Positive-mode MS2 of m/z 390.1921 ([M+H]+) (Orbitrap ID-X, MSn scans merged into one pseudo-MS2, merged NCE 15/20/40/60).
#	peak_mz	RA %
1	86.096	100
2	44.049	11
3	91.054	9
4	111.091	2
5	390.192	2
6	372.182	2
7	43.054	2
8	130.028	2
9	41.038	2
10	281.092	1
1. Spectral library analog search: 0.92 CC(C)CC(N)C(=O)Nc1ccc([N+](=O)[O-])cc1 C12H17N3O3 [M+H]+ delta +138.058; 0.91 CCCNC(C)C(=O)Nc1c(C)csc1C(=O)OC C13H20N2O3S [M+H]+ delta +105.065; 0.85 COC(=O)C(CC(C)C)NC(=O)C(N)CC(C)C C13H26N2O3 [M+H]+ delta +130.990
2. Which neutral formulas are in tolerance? C22H23N5O2 (-0.9 ppm), C13H25FN9O2P (-1.2 ppm), C17H24ClN9 (+1.3 ppm), C17H26F3N5S (-3.3 ppm), C10H26F2N9O3P (-4.1 ppm); 38 CHNOPSFCl formulas within 5 ppm
3. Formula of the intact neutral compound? C22H23N5O2
4. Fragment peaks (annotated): 91.054 C7H7+, 86.096 C5H12N+, 44.049 C2H6N+
5. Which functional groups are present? primary amine; benzene ring
6. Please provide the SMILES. c1(-c2nn(Cc3ccccc3)c(=O)c3ccccc23)nc(C(N)CC(C)C)no1
